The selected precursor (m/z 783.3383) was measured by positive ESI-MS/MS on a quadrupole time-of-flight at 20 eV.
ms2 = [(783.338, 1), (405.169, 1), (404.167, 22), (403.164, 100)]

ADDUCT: [2M+Na]+
FORMULA: C22H24N2O4
PRECURSOR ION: C44H48N4NaO8+
